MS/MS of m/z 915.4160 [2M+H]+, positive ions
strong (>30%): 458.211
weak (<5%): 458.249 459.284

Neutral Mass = 457.2035
Formula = C24H31N3O4S
Instrument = Bruker timsTOF Pro 2
Collision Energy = 20 eV
Ccs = 293.4
